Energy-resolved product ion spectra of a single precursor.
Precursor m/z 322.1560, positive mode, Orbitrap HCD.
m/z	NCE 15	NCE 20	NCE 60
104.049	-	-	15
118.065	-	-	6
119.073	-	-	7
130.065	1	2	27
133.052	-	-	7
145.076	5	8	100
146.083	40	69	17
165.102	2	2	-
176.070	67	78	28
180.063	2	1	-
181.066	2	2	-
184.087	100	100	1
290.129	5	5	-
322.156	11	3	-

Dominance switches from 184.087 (C11H10N3+) to 145.076 (C9H9N2+) across the collision energy range.
ADDUCT	[M+H]+
FORMULA	C19H19N3O2
SMILES	COc1ccc(C(C#N)N2CCC(c3ccccc3)=N2)cc1OC
